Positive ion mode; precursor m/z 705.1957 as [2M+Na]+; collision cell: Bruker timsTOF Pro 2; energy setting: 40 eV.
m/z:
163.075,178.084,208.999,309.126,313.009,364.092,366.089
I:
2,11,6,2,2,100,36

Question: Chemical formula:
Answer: C16H20ClNO5
Question: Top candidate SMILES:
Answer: O=C(O)CCN(C(=O)COc1ccccc1Cl)C1CCOCC1
Question: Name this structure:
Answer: 3-[2-(2-chlorophenoxy)-N-(oxan-4-yl)acetamido]propanoic acid
